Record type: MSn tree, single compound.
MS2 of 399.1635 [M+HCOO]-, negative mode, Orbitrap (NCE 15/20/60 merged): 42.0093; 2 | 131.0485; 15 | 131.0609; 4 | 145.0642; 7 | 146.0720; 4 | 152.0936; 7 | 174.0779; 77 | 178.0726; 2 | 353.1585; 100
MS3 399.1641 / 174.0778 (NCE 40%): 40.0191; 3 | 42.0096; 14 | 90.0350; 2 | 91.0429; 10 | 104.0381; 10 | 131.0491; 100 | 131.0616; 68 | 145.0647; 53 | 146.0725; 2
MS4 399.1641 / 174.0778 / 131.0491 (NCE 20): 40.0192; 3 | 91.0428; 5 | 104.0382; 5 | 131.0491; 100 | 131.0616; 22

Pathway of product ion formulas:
C16H19N10O3-, minus C8H11N5O3 gives C8H8N5-, minus CH3N2 gives C7H5N3-
1. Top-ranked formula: C15H18N10O
2. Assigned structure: Cc1nnnn1-c1cccc(NC(=O)NC2CCc3nnnn3CC2)c1
